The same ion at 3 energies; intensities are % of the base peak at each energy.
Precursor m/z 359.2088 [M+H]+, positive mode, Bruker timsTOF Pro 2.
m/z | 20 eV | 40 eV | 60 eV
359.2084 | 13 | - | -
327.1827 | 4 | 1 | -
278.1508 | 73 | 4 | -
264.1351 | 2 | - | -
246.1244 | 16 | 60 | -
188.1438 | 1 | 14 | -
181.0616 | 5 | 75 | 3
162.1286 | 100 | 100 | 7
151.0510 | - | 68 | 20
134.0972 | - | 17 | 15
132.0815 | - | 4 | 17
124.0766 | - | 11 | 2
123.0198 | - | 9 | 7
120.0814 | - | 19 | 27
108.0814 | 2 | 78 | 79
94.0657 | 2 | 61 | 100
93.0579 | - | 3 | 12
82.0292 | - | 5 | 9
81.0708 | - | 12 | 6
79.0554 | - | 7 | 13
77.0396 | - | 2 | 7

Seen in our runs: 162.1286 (C11H16N+) tops the low-energy scan, 94.0657 (C6H8N+) tops the high-energy scan.
Major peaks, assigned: 278.1508 C14H20N3O3+; 246.1244 C13H16N3O2+; 181.0616 C8H9N2O3+; 162.1286 C11H16N+; 151.0510 C7H7N2O2+; 134.0972 C9H12N+; 132.0815 C9H10N+; 124.0766 C7H10NO+. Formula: C19H26N4O3. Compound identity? 2-(2-methoxyethyl)-6-[2-(1-methyl-1H-pyrrol-2-yl)azepane-1-carbonyl]-2,3-dihydropyridazin-3-one. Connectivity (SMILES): COCCn1nc(C(=O)N2CCCCCC2c2cccn2C)ccc1=O.
